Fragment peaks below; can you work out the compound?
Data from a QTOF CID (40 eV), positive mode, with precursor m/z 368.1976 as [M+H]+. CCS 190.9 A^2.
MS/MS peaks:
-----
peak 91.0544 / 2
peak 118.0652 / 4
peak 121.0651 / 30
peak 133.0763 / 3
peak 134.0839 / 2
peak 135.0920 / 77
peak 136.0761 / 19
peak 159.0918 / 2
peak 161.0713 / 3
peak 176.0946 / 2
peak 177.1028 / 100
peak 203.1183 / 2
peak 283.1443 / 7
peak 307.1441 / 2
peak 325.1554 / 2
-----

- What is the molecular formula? C21H25N3O3
- Can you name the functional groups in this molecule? amide, methoxy, primary amine, benzene ring
- Write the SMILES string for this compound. COc1cccc(CC(=O)N2CCc3ccc(NC(=O)CC(C)N)cc32)c1
